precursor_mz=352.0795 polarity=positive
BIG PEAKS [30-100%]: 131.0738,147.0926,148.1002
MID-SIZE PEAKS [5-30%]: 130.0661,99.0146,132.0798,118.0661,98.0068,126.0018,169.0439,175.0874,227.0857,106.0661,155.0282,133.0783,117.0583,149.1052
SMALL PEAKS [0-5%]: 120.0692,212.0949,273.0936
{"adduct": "[M+H]+", "neutral_mass": "351.0711", "candidate_formulas": "C14H17Cl2F2N3O (+1.6 ppm), C11H16F2N5O2PS (-2.3 ppm), C15H17N3O3S2 (+3.1 ppm), C9H22NO9PS (-8.7 ppm); 106 CHNOPSFCl formulas within 10 ppm", "formula": "C15H17N3O3S2", "rdbe": "9", "name": "1-(1-methanesulfonyl-2,3,4,5-tetrahydro-1H-1,4-benzodiazepin-4-yl)-2-(1,3-thiazol-5-yl)ethan-1-one", "smiles": "CS(=O)(=O)N1CCN(C(=O)Cc2cncs2)Cc2ccccc21", "instrument": "Bruker timsTOF Pro 2", "collision_energy": "40 eV", "ccs": "172.9"}
